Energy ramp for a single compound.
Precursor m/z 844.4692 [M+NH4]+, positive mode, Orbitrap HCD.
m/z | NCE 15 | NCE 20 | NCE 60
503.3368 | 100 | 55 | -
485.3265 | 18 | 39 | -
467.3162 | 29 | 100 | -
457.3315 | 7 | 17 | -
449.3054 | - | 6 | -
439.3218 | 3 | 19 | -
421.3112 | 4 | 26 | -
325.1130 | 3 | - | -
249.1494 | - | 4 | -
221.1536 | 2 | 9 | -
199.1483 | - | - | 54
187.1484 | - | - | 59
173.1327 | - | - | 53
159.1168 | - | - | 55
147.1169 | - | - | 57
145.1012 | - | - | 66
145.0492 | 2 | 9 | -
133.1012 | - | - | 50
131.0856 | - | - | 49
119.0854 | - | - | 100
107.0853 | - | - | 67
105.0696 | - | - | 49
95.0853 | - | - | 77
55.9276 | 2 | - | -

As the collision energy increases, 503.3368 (C30H47O6+) gives way to 119.0854 (C9H11+) as the dominant ion.
What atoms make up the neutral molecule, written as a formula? C42H66O16. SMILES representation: CC1CCC2(C(=O)OC3OC(COC4OC(CO)C(O)C(O)C4O)C(O)C(O)C3O)CCC3(C)C(=CCC4C5(C)CCC(O)C(C)(C(=O)O)C5CCC43C)C2C1(C)O.
